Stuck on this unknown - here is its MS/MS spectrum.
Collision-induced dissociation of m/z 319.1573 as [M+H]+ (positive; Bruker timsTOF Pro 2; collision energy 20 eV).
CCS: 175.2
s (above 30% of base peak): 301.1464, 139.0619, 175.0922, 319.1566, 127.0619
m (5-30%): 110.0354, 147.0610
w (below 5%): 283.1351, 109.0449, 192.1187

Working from [M+H]+: M = 319.1573 - 1.0073 = 318.1500 Da.
Formula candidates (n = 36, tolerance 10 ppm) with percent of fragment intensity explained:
C16H19FN4O2 +2.6 ppm, 99%
C9H16F2N10O +7.4 ppm, 65%
C13H23FN4O2S -8.0 ppm, 45%
Fragment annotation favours C16H19FN4O2, with a +2.6 ppm error and RDBE of 9.
Key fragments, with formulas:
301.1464 C16H18FN4O+, loss of water (H2O)
175.0922 C12H12F+, loss of C4H8N4O2
139.0619 C5H7N4O+, loss of C11H13FO
127.0619 C4H7N4O+, loss of C12H13FO
110.0354 C4H4N3O+, loss of C12H16FNO
The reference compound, c1cc(F)cc(CC2(O)CCN(C(=O)c3ncn(C)n3)CC2)c1, has the formula C16H19FN4O2.
